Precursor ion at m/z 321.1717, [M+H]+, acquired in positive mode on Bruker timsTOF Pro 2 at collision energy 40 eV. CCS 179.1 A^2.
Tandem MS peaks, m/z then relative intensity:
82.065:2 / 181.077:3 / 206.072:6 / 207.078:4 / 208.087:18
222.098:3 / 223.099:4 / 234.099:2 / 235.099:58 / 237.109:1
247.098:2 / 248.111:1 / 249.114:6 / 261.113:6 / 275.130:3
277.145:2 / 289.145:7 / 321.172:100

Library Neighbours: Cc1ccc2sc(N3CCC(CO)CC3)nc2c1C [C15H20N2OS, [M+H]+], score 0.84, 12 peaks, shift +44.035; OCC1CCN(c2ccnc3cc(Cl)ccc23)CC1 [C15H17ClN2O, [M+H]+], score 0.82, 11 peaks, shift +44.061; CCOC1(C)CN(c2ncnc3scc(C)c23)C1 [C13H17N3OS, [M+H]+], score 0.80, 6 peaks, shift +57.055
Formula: C19H20N4O
Neutral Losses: CH4O (methanol) to 289.145
Groups: methoxy, benzene ring, pyridine, pyrrolidine, pyrimidine
Smiles: COCC1CCN(c2nc(-c3cccnc3)nc3ccccc23)C1
